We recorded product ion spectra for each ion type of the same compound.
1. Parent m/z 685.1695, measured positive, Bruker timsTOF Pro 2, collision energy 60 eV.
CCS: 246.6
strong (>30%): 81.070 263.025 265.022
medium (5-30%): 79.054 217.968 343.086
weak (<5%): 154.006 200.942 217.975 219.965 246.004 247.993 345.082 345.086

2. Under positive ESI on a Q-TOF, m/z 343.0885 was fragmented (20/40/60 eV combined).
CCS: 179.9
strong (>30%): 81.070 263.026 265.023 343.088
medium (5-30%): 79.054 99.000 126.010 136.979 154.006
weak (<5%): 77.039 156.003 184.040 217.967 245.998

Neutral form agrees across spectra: 342.0811 from 685.1695 as [2M+H]+; 342.0812 from 343.0885 as [M+H]+.
From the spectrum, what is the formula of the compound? C15H19ClN2O3S. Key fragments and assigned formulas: from the [2M+H]+ precursor, 263.025 C9H12ClN2O3S+; 154.006 C7H5ClNO+; 81.070 C6H9+; 79.054 C6H7+. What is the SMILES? CN(C)S(=O)(=O)c1cc(C(=O)NC2(C)CC=CC2)ccc1Cl.
